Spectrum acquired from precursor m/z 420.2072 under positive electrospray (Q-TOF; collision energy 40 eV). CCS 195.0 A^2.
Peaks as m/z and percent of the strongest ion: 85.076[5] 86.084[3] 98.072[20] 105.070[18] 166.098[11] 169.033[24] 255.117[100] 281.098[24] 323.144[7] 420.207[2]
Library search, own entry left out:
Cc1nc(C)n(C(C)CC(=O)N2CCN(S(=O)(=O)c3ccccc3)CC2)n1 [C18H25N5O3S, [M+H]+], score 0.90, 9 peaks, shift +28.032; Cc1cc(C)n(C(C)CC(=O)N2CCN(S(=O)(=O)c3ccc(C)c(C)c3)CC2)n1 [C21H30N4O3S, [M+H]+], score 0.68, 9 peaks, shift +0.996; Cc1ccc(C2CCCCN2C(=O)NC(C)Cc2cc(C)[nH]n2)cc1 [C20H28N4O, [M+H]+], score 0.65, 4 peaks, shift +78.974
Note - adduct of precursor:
[M+H]+
Theoretical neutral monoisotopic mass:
419.1991
Formula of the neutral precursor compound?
C20H29N5O3S
What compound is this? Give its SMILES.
Cc1nc(C)n(C(C)CC(=O)N2CCN(S(=O)(=O)c3ccc(C)c(C)c3)CC2)n1
